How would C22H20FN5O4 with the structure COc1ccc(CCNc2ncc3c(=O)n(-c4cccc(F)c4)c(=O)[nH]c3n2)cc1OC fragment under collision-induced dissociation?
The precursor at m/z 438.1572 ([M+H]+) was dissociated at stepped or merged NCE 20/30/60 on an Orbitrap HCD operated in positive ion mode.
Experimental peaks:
strong (>30%): 165.0911 150.0675
medium (5-30%): 105.0697 133.0647 134.0726 135.0440 438.1570 79.0540
weak (<5%): 103.0541 121.0646 135.0804 118.0412 107.0490
